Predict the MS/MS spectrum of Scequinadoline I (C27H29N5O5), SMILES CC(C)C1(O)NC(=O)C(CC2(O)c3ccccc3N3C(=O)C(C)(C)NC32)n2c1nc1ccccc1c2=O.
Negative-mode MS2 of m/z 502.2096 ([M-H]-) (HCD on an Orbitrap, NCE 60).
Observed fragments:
| m/z | rel. int. | ion |
|---|---|---|
| 268.1082 | 32 | C15H14N3O2- |
| 240.1133 | 57 | C14H14N3O- |
| 240.0773 | 16 | C13H10N3O2- |
| 239.0692 | 7 |  |
| 227.0817 | 71 | C13H11N2O2- |
| 226.0614 | 4 | C12H8N3O2- |
| 225.0535 | 100 |  |
| 224.1190 | 3 | C14H14N3- |
| 214.0980 | 6 | C12H12N3O- |
| 210.0302 | 8 | C11H4N3O2- |
| 199.0865 | 4 | C12H11N2O- |
| 199.0508 | 6 | C11H7N2O2- |
| 197.0587 | 58 |  |
| 184.0761 | 31 | C12H10NO- |
| 184.0272 | 11 |  |
| 170.0356 | 8 | C9H4N3O- |
| 148.0874 | 3 |  |
| 146.0438 | 4 |  |
| 145.0402 | 58 | C8H5N2O- |
| 41.9980 | 4 | CNO- |
